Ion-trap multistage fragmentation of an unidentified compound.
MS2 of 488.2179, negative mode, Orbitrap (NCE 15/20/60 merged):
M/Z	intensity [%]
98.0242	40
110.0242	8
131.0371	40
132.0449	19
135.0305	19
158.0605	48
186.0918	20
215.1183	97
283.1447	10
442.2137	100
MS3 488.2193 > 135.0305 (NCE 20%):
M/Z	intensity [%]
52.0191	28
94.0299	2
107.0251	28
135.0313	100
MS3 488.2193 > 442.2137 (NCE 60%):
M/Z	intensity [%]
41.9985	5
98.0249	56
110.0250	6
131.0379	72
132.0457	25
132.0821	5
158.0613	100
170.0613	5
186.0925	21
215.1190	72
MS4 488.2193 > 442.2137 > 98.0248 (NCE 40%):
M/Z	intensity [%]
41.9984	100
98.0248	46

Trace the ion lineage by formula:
C28H30N3O5- -(CH2O2)-> C27H28N3O3- -(C23H24N2O)-> C4H4NO2-
What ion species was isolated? [M+HCOO]-. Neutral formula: C27H29N3O3. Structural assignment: O=C1Nc2ccccc2C1C1CCN(C(=O)C2CC(=O)N(c3ccc4c(c3)CCC4)C2)CC1.
